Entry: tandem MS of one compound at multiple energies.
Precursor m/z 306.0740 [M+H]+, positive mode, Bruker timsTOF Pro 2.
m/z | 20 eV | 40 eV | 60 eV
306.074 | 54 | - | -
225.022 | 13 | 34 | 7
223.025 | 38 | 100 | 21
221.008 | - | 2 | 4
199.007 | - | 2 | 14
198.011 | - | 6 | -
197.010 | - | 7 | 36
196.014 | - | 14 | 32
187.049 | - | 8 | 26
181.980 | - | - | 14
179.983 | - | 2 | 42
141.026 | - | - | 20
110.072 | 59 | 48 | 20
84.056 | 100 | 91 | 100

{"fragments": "223.025 C8H7ClF3N2+, 197.010 C6H5ClF3N2+, 187.049 C8H6F3N2+, 179.983 C6H2ClF3N+, 141.026 C6H3F2N2+, 110.072 C5H8N3+, 84.056 C3H6N3+", "formula": "C11H11ClF3N5", "smiles": "CC(Nc1ncc(C(F)(F)F)cc1Cl)c1nncn1C", "name": "3-chloro-N-[1-(4-methyl-4H-1,2,4-triazol-3-yl)ethyl]-5-(trifluoromethyl)pyridin-2-amine"}
